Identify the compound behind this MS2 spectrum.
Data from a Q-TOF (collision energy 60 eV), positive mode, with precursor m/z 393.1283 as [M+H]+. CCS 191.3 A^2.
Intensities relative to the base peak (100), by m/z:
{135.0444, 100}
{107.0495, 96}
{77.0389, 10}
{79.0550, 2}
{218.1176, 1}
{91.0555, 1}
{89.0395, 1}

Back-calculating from [M+H]+, 393.1283 - 1.0073 yields a neutral mass of 392.1210 Da.
Searched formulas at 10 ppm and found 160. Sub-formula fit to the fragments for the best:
C13H21ClN6O6 -0.2 ppm, 100%
C12H21N6O7P +0.2 ppm, 100%
C19H21FN2O4S +1.1 ppm, 100%
C18H20N2O8 -2.4 ppm, 100%
Candidates C19H21FN2O4S and C18H20N2O8 share identical fragment coverage; final call C19H21FN2O4S (+1.1 ppm, RDBE 10).
Fragments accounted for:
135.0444 C8H7O2+, loss of C11H15FN2O2S
107.0495 C7H7O+, loss of C12H15FN2O3S
77.0389 C6H5+, loss of C13H17FN2O4S; phenyl
Annotated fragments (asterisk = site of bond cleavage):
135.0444 *Cc1ccc(C(=O)O)cc1
107.0495 *C(=O)c1ccc(*)cc1
Structure: O=C(O)c1ccc(CN2CCC(NS(=O)(=O)c3ccc(F)cc3)CC2)cc1 (C19H21FN2O4S).
Isomers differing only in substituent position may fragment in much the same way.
